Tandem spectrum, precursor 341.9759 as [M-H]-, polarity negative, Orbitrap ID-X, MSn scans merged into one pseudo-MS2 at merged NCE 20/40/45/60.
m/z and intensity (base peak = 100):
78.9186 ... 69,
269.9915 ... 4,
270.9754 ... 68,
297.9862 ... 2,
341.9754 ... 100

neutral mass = 342.9844
formula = C16H10BrNO3
groups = imide; benzene ring; aryl bromide
smiles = O=C1NC(=O)C(c2ccc(-c3ccc(Br)cc3)cc2)=C1O
